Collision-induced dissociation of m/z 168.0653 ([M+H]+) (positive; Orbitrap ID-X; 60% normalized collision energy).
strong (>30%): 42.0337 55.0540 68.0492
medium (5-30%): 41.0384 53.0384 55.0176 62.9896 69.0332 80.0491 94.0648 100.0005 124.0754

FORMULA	C8H9NO3
SMILES	C1CC1c1nc(C)c(C(=O)O)o1
